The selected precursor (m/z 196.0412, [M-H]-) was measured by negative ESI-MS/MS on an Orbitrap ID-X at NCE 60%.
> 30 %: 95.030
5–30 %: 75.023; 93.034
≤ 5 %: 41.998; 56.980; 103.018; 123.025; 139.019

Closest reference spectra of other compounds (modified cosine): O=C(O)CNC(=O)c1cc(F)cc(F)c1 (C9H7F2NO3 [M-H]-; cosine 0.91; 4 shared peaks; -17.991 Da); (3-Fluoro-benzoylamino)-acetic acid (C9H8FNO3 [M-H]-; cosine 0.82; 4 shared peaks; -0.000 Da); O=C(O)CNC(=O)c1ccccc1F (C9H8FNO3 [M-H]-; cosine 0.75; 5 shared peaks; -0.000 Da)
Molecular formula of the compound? C9H8FNO3
Key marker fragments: 41.998 = cyanate
Best-matching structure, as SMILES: O=C(O)CNC(=O)c1ccc(F)cc1
Name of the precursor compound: p-Fluorohippuric acid
